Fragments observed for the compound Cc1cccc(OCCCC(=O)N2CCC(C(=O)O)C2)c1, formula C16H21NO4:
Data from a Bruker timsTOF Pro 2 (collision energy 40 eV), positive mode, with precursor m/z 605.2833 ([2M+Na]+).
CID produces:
Peak m/z     INTENSITY
=========================
87.0433      6
147.0659     8
221.0829     15
314.1371     100
CCS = 229.5
